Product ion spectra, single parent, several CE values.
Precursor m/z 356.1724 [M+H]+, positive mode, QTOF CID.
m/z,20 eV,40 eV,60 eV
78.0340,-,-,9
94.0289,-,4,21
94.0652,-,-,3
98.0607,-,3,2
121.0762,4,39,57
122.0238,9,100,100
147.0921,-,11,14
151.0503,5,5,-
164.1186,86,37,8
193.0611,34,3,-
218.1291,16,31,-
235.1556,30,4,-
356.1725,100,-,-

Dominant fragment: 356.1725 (C18H22N5O3+) at low energy, 122.0238 (C6H4NO2+) at high energy.
1. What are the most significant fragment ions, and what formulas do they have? 235.1556 C12H19N4O+; 218.1291 C12H16N3O+; 193.0611 C9H9N2O3+; 164.1186 C9H14N3+; 147.0921 C9H11N2+; 122.0238 C6H4NO2+; 121.0762 C7H9N2+; 94.0289 C5H4NO+
2. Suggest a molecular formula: C18H21N5O3
3. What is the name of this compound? 6-hydroxy-N-{3-oxo-3-[4-(pyridin-2-yl)piperazin-1-yl]propyl}pyridine-3-carboxamide
4. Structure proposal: Oc1ccc(C(=O)NCCC(=O)N2CCN(c3ccccn3)CC2)cn1
